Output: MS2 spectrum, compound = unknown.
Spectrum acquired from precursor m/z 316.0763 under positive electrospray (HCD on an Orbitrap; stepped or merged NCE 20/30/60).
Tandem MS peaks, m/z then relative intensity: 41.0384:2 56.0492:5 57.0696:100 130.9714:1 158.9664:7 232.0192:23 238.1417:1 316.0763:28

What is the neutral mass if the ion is [M+H]+? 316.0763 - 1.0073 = 315.0690 Da.
My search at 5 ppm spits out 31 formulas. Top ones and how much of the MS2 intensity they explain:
C12H14FN3O4S +0.4 ppm, 99%
C13H18NO4PS -1.2 ppm, 99%
C8H19ClN5O2PS +1.5 ppm, 99%
C14H18ClNO3S -1.8 ppm, 99%
Fragment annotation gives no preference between C14H18ClNO3S and C12H14FN3O4S; C14H18ClNO3S is the formula (-1.8 ppm, RDBE 6).
Taking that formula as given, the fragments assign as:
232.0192 C9H11ClNO2S+, loss of C5H8O
158.9664 C6H4ClOS+, loss of C8H15NO2
57.0696 C4H9+, loss of C10H10ClNO3S; butyl cation
56.0492 C3H6N+, loss of C11H13ClO3S
The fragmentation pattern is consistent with CC(C)(C)C(=O)N1CC(S(=O)(=O)c2ccc(Cl)cc2)C1, formula C14H18ClNO3S.
